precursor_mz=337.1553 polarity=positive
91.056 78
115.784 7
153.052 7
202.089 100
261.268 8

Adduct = [M+H]+
Candidate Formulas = C14H25ClF4O2 (+0.3 ppm), C20H20N2O3 (+1.9 ppm), C14H22F2N2O5 (-4.9 ppm), C20H20F4 (-6.2 ppm), C13H17FN8O2 (+6.5 ppm); 52 CHNOPSFCl formulas within 10 ppm
Formula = C20H20N2O3
Smiles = O=C(NC1COc2ccccc21)c1cccc(CN2CCCC2=O)c1
Name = N-(2,3-dihydro-1-benzofuran-3-yl)-3-[(2-oxopyrrolidin-1-yl)methyl]benzamide
Instrument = Bruker timsTOF Pro 2
Collision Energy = 40 eV
Ccs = 193.6
